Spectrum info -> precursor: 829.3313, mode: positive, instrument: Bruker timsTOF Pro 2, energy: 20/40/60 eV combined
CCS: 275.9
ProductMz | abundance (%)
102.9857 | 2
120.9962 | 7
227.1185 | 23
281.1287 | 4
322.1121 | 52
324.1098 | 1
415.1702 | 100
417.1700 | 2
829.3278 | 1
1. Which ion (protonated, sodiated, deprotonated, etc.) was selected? [2M+H]+
2. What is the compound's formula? C22H26N2O4S
3. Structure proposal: Cc1ccc(C(=O)Nc2ccccc2)cc1NC(=O)CCS(=O)(=O)C1CCCC1
